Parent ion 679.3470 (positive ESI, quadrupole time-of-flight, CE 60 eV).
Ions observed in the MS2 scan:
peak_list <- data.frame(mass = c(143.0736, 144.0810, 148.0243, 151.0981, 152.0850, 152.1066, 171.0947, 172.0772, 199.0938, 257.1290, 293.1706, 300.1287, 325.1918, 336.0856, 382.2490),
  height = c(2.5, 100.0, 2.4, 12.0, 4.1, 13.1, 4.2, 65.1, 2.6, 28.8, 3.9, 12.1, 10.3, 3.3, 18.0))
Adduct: [2M+H]+
Neutral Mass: 339.1695
Formula: C18H21N5O2
Fragments: 257.1290 C15H17N2O2+, 172.0772 C11H10NO+, 151.0981 C7H11N4+, 144.0810 C10H10N+
Smiles: Cc1cn(CC(=O)NCCCC(=O)Nc2cn[nH]c2)c2ccccc12
